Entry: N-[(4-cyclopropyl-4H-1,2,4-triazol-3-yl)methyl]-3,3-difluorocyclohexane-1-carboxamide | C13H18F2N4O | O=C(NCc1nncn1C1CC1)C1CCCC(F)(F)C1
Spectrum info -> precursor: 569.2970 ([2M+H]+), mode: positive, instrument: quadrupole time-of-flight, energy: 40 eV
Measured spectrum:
>30% at m/z 285.1521, 139.0986.
<5% at m/z 122.0708, 97.0528.
